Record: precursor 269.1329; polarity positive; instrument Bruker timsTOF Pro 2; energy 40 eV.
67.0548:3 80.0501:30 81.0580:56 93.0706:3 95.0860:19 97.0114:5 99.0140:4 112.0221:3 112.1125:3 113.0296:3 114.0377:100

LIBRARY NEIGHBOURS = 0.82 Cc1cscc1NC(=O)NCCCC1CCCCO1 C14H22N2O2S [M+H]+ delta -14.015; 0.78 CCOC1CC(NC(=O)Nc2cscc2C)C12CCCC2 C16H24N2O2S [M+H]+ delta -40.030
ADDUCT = [M+H]+
NEUTRAL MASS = 268.1245
CANDIDATE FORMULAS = C13H17F5 (+2.2 ppm), C13H20N2O2S (+4.0 ppm), C10H18F2N2O4 (+8.1 ppm); 19 CHNOPSFCl formulas within 10 ppm
FORMULA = C13H20N2O2S
RDBE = 5
SMILES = Cc1ccc(NC(=O)NCC2CCCCC2O)s1
NAME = 1-{[(1R,2S)-2-hydroxycyclohexyl]methyl}-3-(5-methylthiophen-2-yl)urea
